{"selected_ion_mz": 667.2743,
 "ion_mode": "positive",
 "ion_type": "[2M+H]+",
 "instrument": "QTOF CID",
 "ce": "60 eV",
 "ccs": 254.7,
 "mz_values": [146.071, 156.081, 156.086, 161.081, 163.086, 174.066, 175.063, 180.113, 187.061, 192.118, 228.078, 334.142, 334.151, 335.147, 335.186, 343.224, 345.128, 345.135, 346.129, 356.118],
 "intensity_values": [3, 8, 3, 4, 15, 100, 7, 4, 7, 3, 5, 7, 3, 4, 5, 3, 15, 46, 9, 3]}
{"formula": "C17H15N7O", "precursor_ion": "C34H31N14O2+", "fragments": "334.142 C17H16N7O+, 187.061 C9H7N4O+, 175.063 C8H7N4O+, 174.066 C9H8N3O+, 161.081 C8H9N4+, 146.071 C8H8N3+", "groups": "amide, benzene ring, pyrazole", "smiles": "Cn1ncc(C(=O)Nc2ccc(-c3nnc[nH]3)cc2)c1-n1cccc1"}
